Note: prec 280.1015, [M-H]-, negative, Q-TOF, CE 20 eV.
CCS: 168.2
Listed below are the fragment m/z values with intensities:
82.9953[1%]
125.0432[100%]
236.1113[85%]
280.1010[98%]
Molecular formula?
C14H19NO3S
Functional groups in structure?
carboxylic acid, amide, piperidine, thiophene
Which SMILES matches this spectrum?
CC(C)c1ccsc1C(=O)N1CCCC(C(=O)O)C1
Can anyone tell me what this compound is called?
1-[3-(propan-2-yl)thiophene-2-carbonyl]piperidine-3-carboxylic acid
